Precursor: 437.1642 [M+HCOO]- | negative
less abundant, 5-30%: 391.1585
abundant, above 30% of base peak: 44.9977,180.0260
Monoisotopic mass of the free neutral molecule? 392.1660
So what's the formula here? C19H22F2N4O3
Which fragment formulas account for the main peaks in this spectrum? 391.1585 C19H21F2N4O3-
Putative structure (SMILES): CC(C)C(=O)N1CCN(C(=O)NCc2cc(-c3ccc(F)cc3F)on2)CC1
MS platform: Orbitrap ID-X
Collision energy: NCE 15
